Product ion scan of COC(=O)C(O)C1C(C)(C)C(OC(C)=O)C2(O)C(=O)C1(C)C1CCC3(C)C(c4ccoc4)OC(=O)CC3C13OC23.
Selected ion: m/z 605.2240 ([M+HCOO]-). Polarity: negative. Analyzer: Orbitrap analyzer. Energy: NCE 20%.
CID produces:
(44.9980, 34)
(59.0137, 30)
(155.0714, 50)
(171.0661, 17)
(257.0805, 9)
(327.1218, 59)
(343.1162, 24)
(395.1839, 44)
(411.1786, 11)
(439.1735, 10)
(467.1687, 100)
(499.1948, 19)
